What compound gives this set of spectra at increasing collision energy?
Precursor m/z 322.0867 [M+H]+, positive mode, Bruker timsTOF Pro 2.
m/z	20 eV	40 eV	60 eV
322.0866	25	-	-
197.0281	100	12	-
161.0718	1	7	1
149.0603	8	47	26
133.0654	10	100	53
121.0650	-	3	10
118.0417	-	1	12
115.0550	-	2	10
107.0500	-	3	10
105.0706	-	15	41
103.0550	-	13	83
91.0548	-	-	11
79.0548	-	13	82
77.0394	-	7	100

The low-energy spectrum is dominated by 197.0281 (C9H9O3S+), the high-energy spectrum by 77.0394 (C6H5+).
Interpreted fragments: 197.0281 C9H9O3S+; 133.0654 C9H9O+; 121.0650 C8H9O+; 107.0500 C7H7O+; 105.0706 C8H9+; 103.0550 C8H7+; 91.0548 C7H7+; 79.0548 C6H7+. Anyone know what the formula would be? C14H15N3O4S. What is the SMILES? CC1Cc2cc(S(=O)(=O)Nc3nnc(C4CC4)o3)ccc2O1.
